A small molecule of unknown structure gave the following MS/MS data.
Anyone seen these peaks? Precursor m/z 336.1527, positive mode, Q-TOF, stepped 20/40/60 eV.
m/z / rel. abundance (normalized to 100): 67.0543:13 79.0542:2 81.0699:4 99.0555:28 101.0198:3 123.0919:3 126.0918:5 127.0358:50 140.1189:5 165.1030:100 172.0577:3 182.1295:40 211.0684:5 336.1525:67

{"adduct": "[M+H]+", "formula": "C17H19F2N3O2", "smiles": "Cc1nnc(CC2CCC(NC(=O)Cc3cccc(F)c3F)C2)o1"}
